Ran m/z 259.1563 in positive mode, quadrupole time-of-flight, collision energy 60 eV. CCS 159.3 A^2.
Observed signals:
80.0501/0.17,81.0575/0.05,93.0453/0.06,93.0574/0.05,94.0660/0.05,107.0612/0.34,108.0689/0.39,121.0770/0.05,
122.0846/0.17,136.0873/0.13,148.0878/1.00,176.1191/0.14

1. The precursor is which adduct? [M+H]+
2. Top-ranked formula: C14H18N4O
3. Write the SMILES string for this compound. Cc1cc(N2CCCC2c2cc(C)on2)nc(C)n1
